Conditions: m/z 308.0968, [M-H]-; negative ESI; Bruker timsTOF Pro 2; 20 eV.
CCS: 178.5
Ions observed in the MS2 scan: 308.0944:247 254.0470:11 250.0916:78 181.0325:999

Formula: C15H19NO4S
Fragments: 250.0916 C13H16NO2S-, 181.0325 C9H9O2S-
Smiles: O=C(O)CN(C1CCC1)S(=O)(=O)c1ccc2c(c1)CCC2
